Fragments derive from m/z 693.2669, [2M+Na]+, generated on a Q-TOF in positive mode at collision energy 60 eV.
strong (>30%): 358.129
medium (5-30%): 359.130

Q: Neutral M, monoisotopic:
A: 335.1382
Q: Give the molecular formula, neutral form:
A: C18H17N5O2
